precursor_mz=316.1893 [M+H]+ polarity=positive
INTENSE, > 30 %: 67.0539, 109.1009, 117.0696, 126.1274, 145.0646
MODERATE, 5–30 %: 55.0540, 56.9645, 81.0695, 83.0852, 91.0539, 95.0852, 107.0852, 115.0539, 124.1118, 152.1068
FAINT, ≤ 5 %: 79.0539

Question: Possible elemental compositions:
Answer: C14H25F4NO2 (-0.4 ppm), C13H26N5O2P (-1.2 ppm), C19H25NO3 (-4.5 ppm), C10H27FN5O3P (-4.9 ppm); 11 CHNOPSFCl formulas within 5 ppm
Question: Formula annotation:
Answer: C19H25NO3
Question: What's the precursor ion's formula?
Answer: C19H26NO3+
Question: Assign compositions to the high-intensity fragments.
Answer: 145.0646 C10H9O+; 117.0696 C9H9+; 67.0539 C5H7+
Question: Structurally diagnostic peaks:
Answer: 91.0539 = benzyl/tropylium
Question: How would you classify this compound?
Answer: Phenylpropanoic acids
Question: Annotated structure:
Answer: O=C(O)C(CC(=O)N1CC2CCCCC2C1)Cc1ccccc1
Question: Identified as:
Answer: Mitiglinide
Question: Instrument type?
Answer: Orbitrap ID-X
Question: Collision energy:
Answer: 60% (normalized)
